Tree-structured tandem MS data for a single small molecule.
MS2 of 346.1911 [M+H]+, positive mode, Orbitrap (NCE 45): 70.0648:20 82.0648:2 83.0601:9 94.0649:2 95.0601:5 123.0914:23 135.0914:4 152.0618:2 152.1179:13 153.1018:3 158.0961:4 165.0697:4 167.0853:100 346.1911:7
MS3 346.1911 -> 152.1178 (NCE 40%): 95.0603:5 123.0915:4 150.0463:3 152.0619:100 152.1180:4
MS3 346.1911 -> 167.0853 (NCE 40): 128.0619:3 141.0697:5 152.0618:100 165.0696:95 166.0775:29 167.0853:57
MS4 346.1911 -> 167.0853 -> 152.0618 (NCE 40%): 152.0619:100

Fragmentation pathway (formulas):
C22H24N3O+ -(C14H10O)-> C8H14N3+
C22H24N3O+ -(C9H13N3O)-> C13H11+ -(CH3)-> C12H8+
1. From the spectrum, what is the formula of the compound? C22H23N3O
2. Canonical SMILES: Cc1nccn1CC1CN(C(=O)C(c2ccccc2)c2ccccc2)C1
3. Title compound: 1-{3-[(2-methyl-1H-imidazol-1-yl)methyl]azetidin-1-yl}-2,2-diphenylethan-1-one
